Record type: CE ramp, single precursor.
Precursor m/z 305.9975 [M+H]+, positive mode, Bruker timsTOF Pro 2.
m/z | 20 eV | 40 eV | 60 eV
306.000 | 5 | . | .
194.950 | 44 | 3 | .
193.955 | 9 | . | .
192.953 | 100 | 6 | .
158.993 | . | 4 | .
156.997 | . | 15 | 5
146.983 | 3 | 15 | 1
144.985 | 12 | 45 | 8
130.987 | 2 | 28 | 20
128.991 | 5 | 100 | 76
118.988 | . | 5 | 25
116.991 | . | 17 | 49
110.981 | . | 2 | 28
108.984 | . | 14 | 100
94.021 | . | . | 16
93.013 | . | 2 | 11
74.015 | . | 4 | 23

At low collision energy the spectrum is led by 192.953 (C6H3ClFO2S+); at high energy, 108.984 (C6H2Cl+) takes over.
Q: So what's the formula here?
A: C9H8ClF4NO2S
Q: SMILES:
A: O=S(=O)(NCCC(F)(F)F)c1c(F)cccc1Cl
Q: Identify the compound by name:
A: 2-chloro-6-fluoro-N-(3,3,3-trifluoropropyl)benzene-1-sulfonamide
